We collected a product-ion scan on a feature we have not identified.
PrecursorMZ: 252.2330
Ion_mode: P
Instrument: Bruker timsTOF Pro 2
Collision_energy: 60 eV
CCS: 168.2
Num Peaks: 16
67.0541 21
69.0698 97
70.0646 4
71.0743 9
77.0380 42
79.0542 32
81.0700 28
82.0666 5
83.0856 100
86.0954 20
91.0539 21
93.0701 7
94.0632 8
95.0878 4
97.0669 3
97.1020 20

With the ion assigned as [M+H-H2O]+, the free molecule has mass 252.2330 + 17.0033 = 269.2363.
Formula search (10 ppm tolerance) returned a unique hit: C16H31NO2 [+3.0 ppm; RDBE 2].
Interpreting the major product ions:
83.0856 C6H11+, loss of C10H19NO
81.0700 C6H9+, loss of C10H21NO
79.0542 C6H7+, loss of C10H23NO
77.0380 C6H5+, loss of C10H25NO
69.0698 C5H9+, loss of C11H21NO
Matched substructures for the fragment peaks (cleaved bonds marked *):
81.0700 *C1CCC(*)CC1
79.0542 *C1CCC(*)CC1
Confirmed: CCCCC1CCC(C(=O)NCC(C)(O)CC)CC1 (C16H31NO2).
